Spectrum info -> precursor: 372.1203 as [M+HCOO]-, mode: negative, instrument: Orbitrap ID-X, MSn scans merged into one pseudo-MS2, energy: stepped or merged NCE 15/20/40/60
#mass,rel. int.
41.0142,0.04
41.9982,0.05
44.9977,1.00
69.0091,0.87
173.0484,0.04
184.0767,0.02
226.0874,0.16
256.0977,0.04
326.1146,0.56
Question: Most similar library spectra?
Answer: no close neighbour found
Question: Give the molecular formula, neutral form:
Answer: C17H17N3O4
Question: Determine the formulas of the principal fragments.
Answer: 326.1146 C17H16N3O4-, 226.0874 C14H12NO2-, 69.0091 C2HN2O-
Question: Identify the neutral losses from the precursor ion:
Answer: CH2O2 (formic acid from the adduct) to 326.1146
Question: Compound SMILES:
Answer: O=C(Cc1coc2ccccc12)NC1(c2ncon2)CCOCC1
